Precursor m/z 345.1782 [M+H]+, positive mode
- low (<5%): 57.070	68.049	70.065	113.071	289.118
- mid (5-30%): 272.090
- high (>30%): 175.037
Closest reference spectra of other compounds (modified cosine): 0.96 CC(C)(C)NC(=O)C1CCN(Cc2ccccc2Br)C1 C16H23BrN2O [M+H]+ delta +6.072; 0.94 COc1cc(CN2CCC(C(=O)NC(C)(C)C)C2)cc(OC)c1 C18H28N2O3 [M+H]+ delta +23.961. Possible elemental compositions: C17H23F3N2O2 (-0.7 ppm), C15H28N4OS2 (+1.4 ppm), C12H29FN4O2S2 (-2.0 ppm), C12H21FN8O3 (-3.3 ppm); 23 CHNOPSFCl formulas within 5 ppm. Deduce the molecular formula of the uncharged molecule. C17H23F3N2O2. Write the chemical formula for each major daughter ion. 272.090 C13H13F3NO2+; 175.037 C8H6F3O+; 113.071 C5H9N2O+; 70.065 C4H8N+; 57.070 C4H9+. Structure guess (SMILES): CC(C)(C)NC(=O)C1CCN(Cc2ccc(OC(F)(F)F)cc2)C1. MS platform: Orbitrap ID-X. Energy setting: NCE 45.
